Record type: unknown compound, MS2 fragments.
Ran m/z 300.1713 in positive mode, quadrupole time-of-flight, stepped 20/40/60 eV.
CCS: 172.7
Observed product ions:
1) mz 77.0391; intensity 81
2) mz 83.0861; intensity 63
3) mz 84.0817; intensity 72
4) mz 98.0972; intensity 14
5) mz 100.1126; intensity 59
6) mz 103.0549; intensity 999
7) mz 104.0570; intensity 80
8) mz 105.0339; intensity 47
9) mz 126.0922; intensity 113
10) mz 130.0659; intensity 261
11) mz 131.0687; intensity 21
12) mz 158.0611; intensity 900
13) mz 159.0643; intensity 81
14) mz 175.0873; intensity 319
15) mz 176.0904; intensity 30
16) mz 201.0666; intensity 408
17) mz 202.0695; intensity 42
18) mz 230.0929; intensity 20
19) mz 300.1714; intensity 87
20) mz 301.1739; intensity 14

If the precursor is [M+H]+, then M = 300.1713 - 1.0073 = 299.1640 Da.
Formula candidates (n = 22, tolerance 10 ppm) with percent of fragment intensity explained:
C8H23FN7O2P +1.8 ppm, 63%
C17H21N3O2 +2.2 ppm, 90%
C12H22ClN7 +5.0 ppm, 70%
m/z 126.0922 fits C7H12NO+ from C17H21N3O2 but has no sub-formula in C12H22ClN7.
Most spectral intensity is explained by C17H21N3O2; it sits at +2.2 ppm with RDBE 9.
Assign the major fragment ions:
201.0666 C11H9N2O2+, loss of C6H13N
175.0873 C10H11N2O+, loss of C7H11NO
158.0611 C10H8NO+, loss of C7H14N2O
130.0659 C9H8N+, loss of C8H14N2O2
126.0922 C7H12NO+, loss of C10H10N2O
100.1126 C6H14N+, loss of C11H8N2O2
84.0817 C5H10N+, loss of C12H12N2O2
83.0861 C6H11+, loss of C11H11N3O2
77.0391 C6H5+, loss of C11H17N3O2; phenyl
Portions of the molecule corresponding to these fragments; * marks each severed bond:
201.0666 *C(=O)NCc1coc(-c2ccccc2)n1
175.0873 *NCc1coc(-c2ccccc2)n1
158.0611 *Cc1coc(-c2ccccc2)n1
126.0922 *C(=O)N1CCC1C(C)C
The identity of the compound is CC(C)C1CCN1C(=O)NCc1coc(-c2ccccc2)n1, formula C17H21N3O2.
